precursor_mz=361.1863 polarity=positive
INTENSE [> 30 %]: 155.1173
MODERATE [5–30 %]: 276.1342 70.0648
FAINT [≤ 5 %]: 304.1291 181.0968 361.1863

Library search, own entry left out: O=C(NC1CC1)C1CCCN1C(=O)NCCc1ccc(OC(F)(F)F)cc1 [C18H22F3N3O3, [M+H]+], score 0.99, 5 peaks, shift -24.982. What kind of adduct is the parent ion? [M+H]+. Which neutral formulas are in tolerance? C18H24N4O4 (-2.0 ppm), C17H32Cl2F2O (-2.2 ppm), C11H30ClN6O3P (-4.2 ppm), C13H27F3N4O2S (-4.6 ppm); 30 CHNOPSFCl formulas within 5 ppm. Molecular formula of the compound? C18H24N4O4. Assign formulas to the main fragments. 304.1291 C15H18N3O4+; 276.1342 C14H18N3O3+; 155.1173 C8H15N2O+; 70.0648 C4H8N+. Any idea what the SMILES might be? NC(=O)COc1cccc(CNC(=O)N2CCCC2C(=O)NC2CC2)c1. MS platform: Orbitrap ID-X. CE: NCE 15%.
